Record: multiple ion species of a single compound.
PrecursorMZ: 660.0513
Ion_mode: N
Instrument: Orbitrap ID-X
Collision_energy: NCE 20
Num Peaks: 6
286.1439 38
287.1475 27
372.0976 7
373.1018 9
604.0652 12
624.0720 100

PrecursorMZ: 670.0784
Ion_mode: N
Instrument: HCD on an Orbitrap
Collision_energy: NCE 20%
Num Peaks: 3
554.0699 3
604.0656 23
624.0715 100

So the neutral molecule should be 625.0819 from 660.0513 as [M+Cl]-, 625.0802 from 670.0784 as [M+HCOO]-.
formula	C26H17ClF9N3O3
fragments	from the [M+Cl]- precursor, 624.0720 C26H16ClF9N3O3-, 604.0652 C26H15ClF8N3O3-
class	Benzenoids > Naphthalenes > Naphthalenecarboxylic acids and derivatives
smiles	O=C(CNC(=O)c1ccc(C2=NOC(c3cc(Cl)cc(C(F)(F)F)c3)(C(F)(F)F)C2)c2ccccc12)NCC(F)(F)F
name	Afoxolaner
